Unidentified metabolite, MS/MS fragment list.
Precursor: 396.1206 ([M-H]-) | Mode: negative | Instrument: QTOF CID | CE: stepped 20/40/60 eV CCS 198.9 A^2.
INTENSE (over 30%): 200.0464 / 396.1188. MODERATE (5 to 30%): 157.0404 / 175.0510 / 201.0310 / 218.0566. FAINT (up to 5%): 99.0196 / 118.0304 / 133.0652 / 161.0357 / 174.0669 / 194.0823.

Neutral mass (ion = [M-H]-): 396.1206 + 1.0073 = 397.1279 Da.
Accurate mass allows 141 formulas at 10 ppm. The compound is C20H19N3O6 (+1.2 ppm, 13 rings plus double bonds).
With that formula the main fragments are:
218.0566 C10H8N3O3-, loss of C10H10O3
201.0310 C10H5N2O3-, loss of C10H13NO3
200.0464 C10H6N3O2-, loss of C10H12O4
194.0823 C10H12NO3-, loss of C10H6N2O3
175.0510 C9H7N2O2-, loss of C11H11NO4
157.0404 C9H5N2O-, loss of C11H13NO5
Fragments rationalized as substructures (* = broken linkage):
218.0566 *NC(=O)Cn1c(=O)[nH]c2ccccc2c1=O
201.0310 *C(=O)Cn1c(=O)[nH]c2ccccc2c1=O
194.0823 *NC(CC(=O)O)c1ccc(OC)cc1
175.0510 *Cn1c(=O)[nH]c2ccccc2c1=O
Note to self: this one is COc1ccc(C(CC(=O)O)NC(=O)Cn2c(=O)[nH]c3ccccc3c2=O)cc1, C20H19N3O6.
